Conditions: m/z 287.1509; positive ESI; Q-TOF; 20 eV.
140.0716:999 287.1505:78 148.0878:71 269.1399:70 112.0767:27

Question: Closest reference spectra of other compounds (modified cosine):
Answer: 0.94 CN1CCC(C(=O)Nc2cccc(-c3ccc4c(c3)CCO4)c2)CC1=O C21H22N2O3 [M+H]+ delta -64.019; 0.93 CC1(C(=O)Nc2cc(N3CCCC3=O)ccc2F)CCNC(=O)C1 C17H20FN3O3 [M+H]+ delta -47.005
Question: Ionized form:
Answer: [M+H]+
Question: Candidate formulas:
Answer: C10H21F3N4S (-1.0 ppm), C15H18N4O2 (+2.3 ppm), C13H23N2O3P (-3.5 ppm), C14H23ClN2O2 (-4.1 ppm), C8H15FN10O (+7.7 ppm); 23 CHNOPSFCl formulas within 10 ppm
Question: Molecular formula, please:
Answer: C15H18N4O2
Question: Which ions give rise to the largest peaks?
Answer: 269.1399 C15H17N4O+, 148.0878 C8H10N3+, 140.0716 C7H10NO2+
Question: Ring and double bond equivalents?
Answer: 9
Question: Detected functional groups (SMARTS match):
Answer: amide, lactam, benzene ring, pyrazole
Question: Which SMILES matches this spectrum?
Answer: Cc1n[nH]c2cc(NC(=O)CC3CCN(C)C3=O)ccc12
